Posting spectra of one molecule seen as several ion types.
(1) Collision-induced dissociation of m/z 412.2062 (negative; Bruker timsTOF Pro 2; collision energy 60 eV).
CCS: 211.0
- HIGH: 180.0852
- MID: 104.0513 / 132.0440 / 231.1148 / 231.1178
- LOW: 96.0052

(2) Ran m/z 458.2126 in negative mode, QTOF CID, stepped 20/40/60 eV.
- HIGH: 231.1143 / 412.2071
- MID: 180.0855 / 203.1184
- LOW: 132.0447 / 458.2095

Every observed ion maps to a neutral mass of 413.2135 from 412.2062 as [M-H]-; 413.2144 from 458.2126 as [M+HCOO]-.
1. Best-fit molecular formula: C23H31N3O2S
2. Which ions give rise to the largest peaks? from the [M+HCOO]- precursor, 412.2071 C23H30N3O2S-; 231.1143 C13H15N2O2-; 203.1184 C12H15N2O-; 180.0855 C10H14NS-
3. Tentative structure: CCC(C)NC(=O)c1cccc(CNC(=O)c2ccc(CN3CCCCC3)s2)c1
